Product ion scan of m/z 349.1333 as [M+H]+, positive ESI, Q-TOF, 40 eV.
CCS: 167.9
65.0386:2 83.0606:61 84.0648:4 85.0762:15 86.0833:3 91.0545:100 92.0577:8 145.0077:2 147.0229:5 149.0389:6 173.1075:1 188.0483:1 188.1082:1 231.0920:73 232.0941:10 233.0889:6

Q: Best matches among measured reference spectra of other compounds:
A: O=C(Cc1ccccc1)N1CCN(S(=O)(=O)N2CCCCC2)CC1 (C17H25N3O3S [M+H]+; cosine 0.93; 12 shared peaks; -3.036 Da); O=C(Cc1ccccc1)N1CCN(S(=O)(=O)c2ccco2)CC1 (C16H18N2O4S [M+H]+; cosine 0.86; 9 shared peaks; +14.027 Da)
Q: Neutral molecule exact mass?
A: 348.1256
Q: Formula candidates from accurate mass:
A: C16H20N4O3S (+1.2 ppm), C8H25ClN8OS2 (-6.0 ppm), C12H26ClFN2O4S (-7.4 ppm), C19H22FO3P (-8.7 ppm); 86 CHNOPSFCl formulas within 10 ppm
Q: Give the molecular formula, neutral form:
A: C16H20N4O3S
Q: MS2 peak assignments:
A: 91.0545 C7H7+; 85.0762 C4H9N2+; 83.0606 C4H7N2+
Q: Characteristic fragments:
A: 91.0545 = benzyl/tropylium
Q: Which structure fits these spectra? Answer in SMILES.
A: c1cccc(CC(=O)N2CCN(S(=O)(=O)c3cn(C)cn3)CC2)c1
Q: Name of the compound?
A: 1-{4-[(1-methyl-1H-imidazol-4-yl)sulfonyl]piperazin-1-yl}-2-phenylethan-1-one
